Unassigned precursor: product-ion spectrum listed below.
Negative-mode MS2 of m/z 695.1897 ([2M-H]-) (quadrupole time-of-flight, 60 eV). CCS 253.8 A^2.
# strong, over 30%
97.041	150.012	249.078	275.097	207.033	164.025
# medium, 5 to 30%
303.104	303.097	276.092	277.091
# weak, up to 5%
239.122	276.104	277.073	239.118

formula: C16H17ClN4O3
groups: carboxylic acid, amide, benzene ring, aryl chloride
smiles: O=C(Cn1cc(C(=O)O)nn1)NC1(c2cccc(Cl)c2)CCCC1
